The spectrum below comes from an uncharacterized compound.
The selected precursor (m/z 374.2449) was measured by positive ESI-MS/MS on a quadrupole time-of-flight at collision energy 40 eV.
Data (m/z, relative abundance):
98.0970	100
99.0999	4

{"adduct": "[M+H]+", "neutral_mass": "373.2365", "precursor_ion": "C21H32N3O3+", "formula": "C21H31N3O3", "groups": "amide, methoxy, tertiary amine, benzene ring, piperidine", "smiles": "COC1(CC(=O)Nc2ccc(C)c(NC(=O)CN3CCCCC3)c2)CCC1"}
